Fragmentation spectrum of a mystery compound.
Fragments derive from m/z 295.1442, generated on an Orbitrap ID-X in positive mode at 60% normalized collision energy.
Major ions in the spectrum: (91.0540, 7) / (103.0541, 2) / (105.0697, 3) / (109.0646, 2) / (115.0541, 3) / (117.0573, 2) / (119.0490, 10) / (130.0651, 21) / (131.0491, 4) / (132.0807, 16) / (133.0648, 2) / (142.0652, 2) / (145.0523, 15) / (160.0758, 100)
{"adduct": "[M+H]+", "formula": "C18H18N2O2", "smiles": "O=C(CN1CCc2ccccc2C1=O)NCc1ccccc1"}
